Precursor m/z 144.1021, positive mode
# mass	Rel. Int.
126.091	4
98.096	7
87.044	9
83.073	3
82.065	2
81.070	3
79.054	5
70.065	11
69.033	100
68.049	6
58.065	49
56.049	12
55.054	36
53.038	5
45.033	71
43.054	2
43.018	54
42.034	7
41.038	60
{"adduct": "[M+H]+", "neutral_mass": "143.0946", "formula": "C7H13NO2", "fragments": "70.065 C4H8N+, 69.033 C4H5O+, 58.065 C3H8N+, 56.049 C3H6N+, 55.054 C4H7+, 45.033 C2H5O+, 43.018 C2H3O+, 41.038 C3H5+", "smiles": "CCC1NCCC1C(=O)O", "name": "2-ethylpyrrolidine-3-carboxylic acid", "instrument": "Orbitrap ID-X", "collision_energy": "60% (normalized)"}
